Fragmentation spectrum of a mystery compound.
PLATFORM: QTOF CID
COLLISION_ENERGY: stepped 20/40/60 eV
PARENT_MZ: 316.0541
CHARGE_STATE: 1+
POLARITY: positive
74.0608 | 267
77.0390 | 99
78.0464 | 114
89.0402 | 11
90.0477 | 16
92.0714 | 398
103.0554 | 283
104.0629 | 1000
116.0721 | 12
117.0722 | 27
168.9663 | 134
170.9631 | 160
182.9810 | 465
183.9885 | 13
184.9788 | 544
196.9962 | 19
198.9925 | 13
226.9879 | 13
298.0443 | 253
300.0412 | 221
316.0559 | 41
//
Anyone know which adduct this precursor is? [M+H]+
Give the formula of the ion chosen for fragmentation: C13H19BrNO3+
Formula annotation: C13H18BrNO3
Functional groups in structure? amide; alcohol; benzene ring; aryl bromide
Connectivity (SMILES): CC(CC(=O)NC(CO)CO)c1ccccc1Br
